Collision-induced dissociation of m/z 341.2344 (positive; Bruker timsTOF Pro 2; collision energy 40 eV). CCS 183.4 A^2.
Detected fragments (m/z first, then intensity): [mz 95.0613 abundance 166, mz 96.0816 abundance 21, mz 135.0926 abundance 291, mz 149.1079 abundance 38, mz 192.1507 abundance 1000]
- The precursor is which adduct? [M+H]+
- Exact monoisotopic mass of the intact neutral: 340.2263
- m/z 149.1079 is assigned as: C9H13N2+
- Seeing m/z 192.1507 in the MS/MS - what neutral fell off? C9H11NO
- Elemental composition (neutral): C20H28N4O
- Detected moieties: amide; tertiary amine; benzene ring; pyrrolidine; pyrazole
- State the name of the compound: N-(2,5-dimethylphenyl)-2-{3-[(1-methyl-1H-pyrazol-4-yl)methyl]pyrrolidin-1-yl}propanamide
- Give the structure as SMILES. Cc1ccc(C)c(NC(=O)C(C)N2CCC(Cc3cnn(C)c3)C2)c1
